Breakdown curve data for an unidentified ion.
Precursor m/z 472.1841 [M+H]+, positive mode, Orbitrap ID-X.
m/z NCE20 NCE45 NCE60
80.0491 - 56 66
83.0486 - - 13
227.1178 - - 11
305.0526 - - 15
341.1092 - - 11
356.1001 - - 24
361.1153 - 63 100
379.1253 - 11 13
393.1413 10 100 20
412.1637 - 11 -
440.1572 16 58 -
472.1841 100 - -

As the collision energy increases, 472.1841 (C25H25F3N3O3+) gives way to 361.1153 (C19H16F3N2O2+) as the dominant ion.
{"fragments": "440.1572 C24H21F3N3O2+; 412.1637 C23H21F3N3O+; 393.1413 C23H19F2N2O2+; 361.1153 C19H16F3N2O2+; 356.1001 C19H13F3N3O+; 341.1092 C19H15F2N2O2+; 227.1178 C14H15N2O+; 83.0486 C5H7O+", "formula": "C25H24F3N3O3", "class": "Organoheterocyclic compounds > Quinolines and derivatives > Phenylquinolines", "smiles": "COC(=O)C1=C(N)N(c2cccc(C(F)(F)F)c2)C2=C(C(=O)CC(C)(C)C2)C1c1cccnc1"}
